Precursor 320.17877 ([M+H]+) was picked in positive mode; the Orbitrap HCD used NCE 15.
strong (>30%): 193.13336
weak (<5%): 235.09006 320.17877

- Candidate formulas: C17H25N3OS (-1.1 ppm), C14H23F2N3O3 (+2.3 ppm), C10H22FN9S (+3.8 ppm), C18H26NO2P (+4.3 ppm); 10 CHNOPSFCl formulas within 5 ppm
- Molecular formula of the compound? C17H25N3OS
- SMILES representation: COc1cccc(N2CCN(C(=S)NC3CCCC3)CC2)c1
